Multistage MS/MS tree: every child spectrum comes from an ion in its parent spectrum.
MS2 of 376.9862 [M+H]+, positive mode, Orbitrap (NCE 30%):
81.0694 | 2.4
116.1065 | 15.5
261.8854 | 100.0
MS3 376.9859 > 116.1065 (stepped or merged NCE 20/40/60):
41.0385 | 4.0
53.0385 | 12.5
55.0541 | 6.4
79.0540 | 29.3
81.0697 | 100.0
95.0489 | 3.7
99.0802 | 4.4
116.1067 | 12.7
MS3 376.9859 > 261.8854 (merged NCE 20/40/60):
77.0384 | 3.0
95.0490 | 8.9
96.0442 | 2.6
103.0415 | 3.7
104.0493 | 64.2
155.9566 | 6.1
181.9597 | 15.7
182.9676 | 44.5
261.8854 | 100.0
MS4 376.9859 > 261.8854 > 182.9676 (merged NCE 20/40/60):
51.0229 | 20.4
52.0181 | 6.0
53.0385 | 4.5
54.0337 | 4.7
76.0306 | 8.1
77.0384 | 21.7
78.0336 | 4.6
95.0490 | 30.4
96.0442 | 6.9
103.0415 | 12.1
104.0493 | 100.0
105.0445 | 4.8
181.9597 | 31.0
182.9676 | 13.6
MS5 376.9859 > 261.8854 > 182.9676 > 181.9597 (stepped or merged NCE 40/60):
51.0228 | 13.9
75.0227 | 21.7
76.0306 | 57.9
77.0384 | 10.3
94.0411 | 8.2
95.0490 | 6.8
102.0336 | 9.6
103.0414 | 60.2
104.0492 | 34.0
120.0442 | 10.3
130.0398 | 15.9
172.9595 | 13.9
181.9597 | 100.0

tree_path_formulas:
C13H19Br2N2O+ -(C7H5Br2N)-> C6H14NO+
C13H19Br2N2O+ -(C6H13NO)-> C7H6Br2N+ -(Br)-> C7H6BrN+ -(H)-> C7H5BrN+
Question: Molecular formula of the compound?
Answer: C13H18Br2N2O
Question: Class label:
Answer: Phenylmethylamines
Question: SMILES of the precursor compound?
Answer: Nc1c(Br)cc(Br)cc1CNC1CCC(O)CC1
